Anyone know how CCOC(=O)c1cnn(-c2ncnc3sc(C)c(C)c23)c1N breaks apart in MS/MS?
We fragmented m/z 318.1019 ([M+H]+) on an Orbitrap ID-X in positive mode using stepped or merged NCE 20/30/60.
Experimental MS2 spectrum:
masses = [110.0348,136.0216,163.0325,181.0432,272.0601,318.1021]
heights = [96,41,826,25,1000,93]
label = ["C4H4N3O+","","C8H7N2S+","","C12H10N5OS+","C14H16N5O2S+"]
